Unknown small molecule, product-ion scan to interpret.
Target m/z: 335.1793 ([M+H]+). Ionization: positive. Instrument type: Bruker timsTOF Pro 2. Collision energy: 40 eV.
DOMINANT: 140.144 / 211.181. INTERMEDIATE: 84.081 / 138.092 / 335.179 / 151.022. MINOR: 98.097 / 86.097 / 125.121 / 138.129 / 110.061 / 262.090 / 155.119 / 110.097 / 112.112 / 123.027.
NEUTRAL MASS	334.1715
DIAGNOSTIC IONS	84.081 = tetrahydropyridinium (piperidine type)
FORMULA	C18H26N2O2S
SMILES	CC(C)CN1CCC(NC(=O)C2CSc3ccccc3O2)CC1
